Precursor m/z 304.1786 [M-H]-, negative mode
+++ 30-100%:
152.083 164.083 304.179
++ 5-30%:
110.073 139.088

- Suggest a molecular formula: C15H23N5O2
- Molecular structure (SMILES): CCc1cc(NC(=O)CCCc2nc(C(C)(C)C)no2)[nH]n1
- Which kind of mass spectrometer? Bruker timsTOF Pro 2
- CE: 20 eV
- CCS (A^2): 189.1
